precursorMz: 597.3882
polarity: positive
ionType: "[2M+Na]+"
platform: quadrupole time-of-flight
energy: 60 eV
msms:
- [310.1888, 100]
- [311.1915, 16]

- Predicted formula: C17H25N3O
- Assign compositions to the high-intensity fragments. 310.1888 C17H25N3NaO+
